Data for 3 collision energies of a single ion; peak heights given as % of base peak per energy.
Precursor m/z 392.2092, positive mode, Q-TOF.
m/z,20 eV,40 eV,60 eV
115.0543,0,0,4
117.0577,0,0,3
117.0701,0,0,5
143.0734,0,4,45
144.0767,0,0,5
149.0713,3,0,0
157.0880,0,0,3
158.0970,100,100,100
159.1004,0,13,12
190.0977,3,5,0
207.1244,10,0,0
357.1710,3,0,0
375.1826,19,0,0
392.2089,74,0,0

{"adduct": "[M+H]+", "fragments": "375.1826 C22H23N4O2+; 207.1244 C10H15N4O+; 158.0970 C11H12N+; 143.0734 C10H9N+", "formula": "C22H25N5O2", "smiles": "CC(C(=O)N1CCN(c2ncccc2C(N)=O)CC1)c1cn(C)c2ccccc12"}
